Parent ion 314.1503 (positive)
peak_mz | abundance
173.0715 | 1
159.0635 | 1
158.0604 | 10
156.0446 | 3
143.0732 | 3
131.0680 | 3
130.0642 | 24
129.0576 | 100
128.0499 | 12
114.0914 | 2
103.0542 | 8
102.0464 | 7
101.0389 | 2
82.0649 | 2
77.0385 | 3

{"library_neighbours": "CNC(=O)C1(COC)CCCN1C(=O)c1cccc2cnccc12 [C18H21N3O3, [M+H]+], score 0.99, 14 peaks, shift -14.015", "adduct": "[M+H]+", "candidate_formulas": "C17H19N3O3 (+1.2 ppm), C17H19F4N (-7.5 ppm), C10H24N3O6P (+8.8 ppm), C12H25F2N3S2 (-8.9 ppm), C14H23N3O3S (-9.5 ppm); 35 CHNOPSFCl formulas within 10 ppm", "formula": "C17H19N3O3", "fragments": "158.0604 C10H8NO+; 129.0576 C9H7N+; 128.0499 C9H6N+", "diagnostic_ions": "77.0385 = phenyl", "smiles": "c1nccc2c(C(=O)N3CCCC3(COC)C(N)=O)cccc12", "name": "1-(isoquinoline-5-carbonyl)-2-(methoxymethyl)pyrrolidine-2-carboxamide", "instrument": "Bruker timsTOF Pro 2", "collision_energy": "60 eV", "ccs": "173.7"}
